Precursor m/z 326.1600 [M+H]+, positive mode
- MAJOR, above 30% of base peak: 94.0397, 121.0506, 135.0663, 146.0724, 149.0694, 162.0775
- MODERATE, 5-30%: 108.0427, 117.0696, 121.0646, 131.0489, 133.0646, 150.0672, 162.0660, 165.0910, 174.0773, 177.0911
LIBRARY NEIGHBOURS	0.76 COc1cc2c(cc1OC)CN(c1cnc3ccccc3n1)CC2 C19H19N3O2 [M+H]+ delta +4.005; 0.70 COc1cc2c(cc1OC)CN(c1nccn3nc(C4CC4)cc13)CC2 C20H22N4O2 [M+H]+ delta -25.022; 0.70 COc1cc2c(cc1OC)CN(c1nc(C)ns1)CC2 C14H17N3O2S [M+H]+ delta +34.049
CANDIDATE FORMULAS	C17H19N5O2 (-3.5 ppm), C10H24N5O5P (+3.7 ppm), C9H21ClFN9O (-4.4 ppm); 16 CHNOPSFCl formulas within 5 ppm
FORMULA	C17H19N5O2
PRECURSOR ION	C17H20N5O2+
DIAGNOSTIC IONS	121.0646 = methoxybenzyl
SMILES	COc1cc2c(cc1OC)CN(c1nccn3c(C)nnc13)CC2
INSTRUMENT	Orbitrap ID-X
COLLISION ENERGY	60% (normalized)
